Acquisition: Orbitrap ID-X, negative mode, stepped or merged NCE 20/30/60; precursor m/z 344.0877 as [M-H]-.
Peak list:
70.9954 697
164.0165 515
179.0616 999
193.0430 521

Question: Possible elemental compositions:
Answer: C8H18F2N7O2PS (+0.4 ppm), C17H16FN3O2S (+0.7 ppm), C9H17F6N3O2S (+1.2 ppm); 38 CHNOPSFCl formulas within 5 ppm
Question: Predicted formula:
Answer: C17H16FN3O2S
Question: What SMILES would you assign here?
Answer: Cc1nc(-c2ccco2)sc1CNC(=O)NCc1ccc(F)cc1
